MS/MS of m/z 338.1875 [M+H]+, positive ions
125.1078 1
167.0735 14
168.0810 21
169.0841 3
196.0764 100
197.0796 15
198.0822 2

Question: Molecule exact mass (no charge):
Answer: 337.1790
Question: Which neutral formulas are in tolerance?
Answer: C10H24FN9OS (-1.9 ppm), C20H23N3O2 (+3.5 ppm), C17H27N3O2S (-6.4 ppm), C13H20FN9O (+8.1 ppm), C14H28FN3O3S (-9.8 ppm); 28 CHNOPSFCl formulas within 10 ppm
Question: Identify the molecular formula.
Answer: C20H23N3O2
Question: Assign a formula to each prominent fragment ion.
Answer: 196.0764 C13H10NO+, 168.0810 C12H10N+, 167.0735 C12H9N+
Question: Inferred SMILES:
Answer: Cc1c(C(=O)NC2CCCC(C(N)=O)C2)cccc1-c1ccccn1
Question: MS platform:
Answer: Bruker timsTOF Pro 2
Question: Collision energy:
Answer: 40 eV
Question: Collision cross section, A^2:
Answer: 176.2
